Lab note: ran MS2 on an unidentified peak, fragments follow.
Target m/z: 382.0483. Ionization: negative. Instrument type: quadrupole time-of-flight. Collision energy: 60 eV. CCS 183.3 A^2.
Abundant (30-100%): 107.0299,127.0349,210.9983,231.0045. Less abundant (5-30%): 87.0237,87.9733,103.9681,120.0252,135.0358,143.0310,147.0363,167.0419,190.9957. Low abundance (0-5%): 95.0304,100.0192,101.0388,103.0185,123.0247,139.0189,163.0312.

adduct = [M-H]-
neutral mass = 383.0551
precursor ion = C16H11F3N3O3S-
fragments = 147.0363 C8H4FN2-; 135.0358 C7H4FN2-; 107.0299 C7H4F-
formula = C16H12F3N3O3S
rdbe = 11
groups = sulfonamide, benzene ring, aryl fluoride
smiles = FC(F)c1cccc(S(=O)(=O)Nc2nnc(-c3cc(F)ccc3C)o2)c1
